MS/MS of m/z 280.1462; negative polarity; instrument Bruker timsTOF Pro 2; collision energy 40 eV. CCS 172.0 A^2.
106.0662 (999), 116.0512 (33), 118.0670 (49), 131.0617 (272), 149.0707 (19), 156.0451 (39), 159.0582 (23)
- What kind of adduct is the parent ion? [M-H]-
- Candidate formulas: C14H20FN3O2 (-1.7 ppm), C17H19N3O (+2.4 ppm), C11H21F2N3O3 (-5.8 ppm), C13H25ClFNO2 (-8.2 ppm), C14H23N3OS (-9.6 ppm); 14 CHNOPSFCl formulas within 10 ppm
- Composition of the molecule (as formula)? C17H19N3O
- Major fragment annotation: 156.0451 C10H6NO-, 131.0617 C8H7N2-, 118.0670 C8H8N-, 116.0512 C8H6N-, 106.0662 C7H8N-
- Inferred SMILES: Cc1ccc(C(=O)NC2Cc3ccccc3C2N)c(C)n1
